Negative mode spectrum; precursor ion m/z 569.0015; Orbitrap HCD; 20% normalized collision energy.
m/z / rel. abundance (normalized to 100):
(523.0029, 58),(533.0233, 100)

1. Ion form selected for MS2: [M+Cl]-
2. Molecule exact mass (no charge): 534.0316
3. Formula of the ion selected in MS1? C25H18Cl4FN2O4-
4. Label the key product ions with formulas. 533.0233 C25H17Cl3FN2O4-
5. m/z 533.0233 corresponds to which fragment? C25H17Cl3FN2O4-
6. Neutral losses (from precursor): ClH (hydrogen chloride) to 533.0233
7. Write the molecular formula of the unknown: C25H18Cl3FN2O4
8. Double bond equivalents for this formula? 16
9. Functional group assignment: carboxylic acid; benzene ring; indole; aryl chloride
10. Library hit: Safusidenib
11. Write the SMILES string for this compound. CC(C)(F)c1onc(-c2c(Cl)cc(Cl)cc2Cl)c1C(=O)n1cc(C)c2c(C=CC(=O)O)cccc21
